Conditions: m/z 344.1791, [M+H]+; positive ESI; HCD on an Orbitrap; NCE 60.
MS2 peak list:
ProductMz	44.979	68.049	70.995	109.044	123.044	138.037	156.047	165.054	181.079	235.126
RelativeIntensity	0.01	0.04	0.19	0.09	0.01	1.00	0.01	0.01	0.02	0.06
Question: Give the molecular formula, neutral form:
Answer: C19H25N3OS
Question: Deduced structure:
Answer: Cc1cccc(OCC2CCCN(Cc3csc(C4CC4)n3)C2)n1
Question: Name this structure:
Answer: 2-({1-[(2-cyclopropyl-1,3-thiazol-4-yl)methyl]piperidin-3-yl}methoxy)-6-methylpyridine
